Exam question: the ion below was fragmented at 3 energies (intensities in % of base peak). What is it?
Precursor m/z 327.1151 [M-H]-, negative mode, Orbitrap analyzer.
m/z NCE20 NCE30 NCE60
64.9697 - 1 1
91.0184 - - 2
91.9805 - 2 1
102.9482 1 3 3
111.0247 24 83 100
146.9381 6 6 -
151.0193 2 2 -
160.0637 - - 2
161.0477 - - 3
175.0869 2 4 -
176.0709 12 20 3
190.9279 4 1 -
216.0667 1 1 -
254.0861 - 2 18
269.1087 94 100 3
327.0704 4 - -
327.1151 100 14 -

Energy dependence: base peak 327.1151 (C18H16FN2O3-) at low CE -> 111.0247 (C6H4FO-) at high CE.
1. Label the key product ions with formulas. 269.1087 C16H14FN2O-, 254.0861 C15H11FN2O-, 176.0709 C10H10NO2-, 111.0247 C6H4FO-
2. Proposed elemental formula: C18H17FN2O3
3. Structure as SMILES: CN1C(=O)CCc2cc(NC(=O)COc3ccc(F)cc3)ccc21
